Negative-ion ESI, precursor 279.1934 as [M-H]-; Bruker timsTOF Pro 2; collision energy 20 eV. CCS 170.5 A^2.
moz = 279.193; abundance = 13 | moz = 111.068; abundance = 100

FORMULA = C13H24N6O
PRECURSOR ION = C13H23N6O-
SMILES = CCN1CCCCC1CNC(=O)N(C)Cc1nnc[nH]1
